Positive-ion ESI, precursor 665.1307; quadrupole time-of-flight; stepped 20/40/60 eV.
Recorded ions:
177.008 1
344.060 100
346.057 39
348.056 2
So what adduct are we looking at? [2M+Na]+. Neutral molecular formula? C15H16ClN3OS. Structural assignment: C(=O)(NCCc1nccs1)N1CCc2c(Cl)cccc2C1.
